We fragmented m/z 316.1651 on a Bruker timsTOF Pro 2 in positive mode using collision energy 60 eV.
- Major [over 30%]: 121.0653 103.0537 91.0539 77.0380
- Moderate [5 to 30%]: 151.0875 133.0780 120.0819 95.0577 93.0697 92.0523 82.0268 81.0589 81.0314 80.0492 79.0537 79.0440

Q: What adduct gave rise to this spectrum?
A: [M+H]+
Q: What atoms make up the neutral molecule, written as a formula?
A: C17H21N3O3
Q: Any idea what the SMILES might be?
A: Cn1cc(C(=O)NC2CCCc3occc32)c(C2CCOC2)n1
Q: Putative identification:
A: 1-methyl-3-(oxolan-3-yl)-N-(4,5,6,7-tetrahydro-1-benzofuran-4-yl)-1H-pyrazole-4-carboxamide
